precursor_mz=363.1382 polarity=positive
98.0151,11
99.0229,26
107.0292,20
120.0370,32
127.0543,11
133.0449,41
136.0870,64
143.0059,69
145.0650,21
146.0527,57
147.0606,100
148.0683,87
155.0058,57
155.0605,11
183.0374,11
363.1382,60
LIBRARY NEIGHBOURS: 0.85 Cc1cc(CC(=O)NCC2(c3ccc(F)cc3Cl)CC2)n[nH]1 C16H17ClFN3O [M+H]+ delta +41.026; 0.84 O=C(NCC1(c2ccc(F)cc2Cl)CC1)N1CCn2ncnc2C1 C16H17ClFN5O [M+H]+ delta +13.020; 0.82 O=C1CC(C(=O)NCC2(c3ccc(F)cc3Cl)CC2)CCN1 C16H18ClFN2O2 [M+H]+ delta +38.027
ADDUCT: [M+H]+
CANDIDATE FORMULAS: C18H20ClFN4O (-0.1 ppm), C11H19F5N6S (-0.8 ppm), C12H21F3N2O7 (+2.3 ppm), C15H26ClF3O2S (+4.2 ppm); 52 CHNOPSFCl formulas within 5 ppm
FORMULA: C18H20ClFN4O
FRAGMENTS: 148.0683 C10H9F+, 147.0606 C10H8F+, 143.0059 C7H5ClF+
GROUPS: amide; benzene ring; aryl fluoride; aryl chloride
SMILES: Cc1nnc2n1CC(C(=O)NCC1(c3ccc(F)cc3Cl)CC1)CC2
INSTRUMENT: Orbitrap ID-X, MSn scans merged into one pseudo-MS2
COLLISION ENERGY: stepped or merged NCE 20/40/45/60
